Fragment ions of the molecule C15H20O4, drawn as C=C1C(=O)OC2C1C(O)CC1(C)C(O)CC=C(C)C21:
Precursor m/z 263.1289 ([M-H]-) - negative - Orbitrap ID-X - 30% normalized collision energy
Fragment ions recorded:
• 190.0995 / 38
• 201.1276 / 100
• 219.1379 / 78
• 263.1276 / 51
